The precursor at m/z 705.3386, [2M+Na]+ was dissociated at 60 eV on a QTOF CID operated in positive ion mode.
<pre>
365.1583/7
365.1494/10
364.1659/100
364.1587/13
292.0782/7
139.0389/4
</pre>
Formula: C19H23N3O3
Precursor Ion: C38H46N6NaO6+
Rdbe: 10
Smiles: OC(=O)C1(C)CCN(C(=O)c2cc(-c3ccc(C)cc3C)[nH]n2)CC1
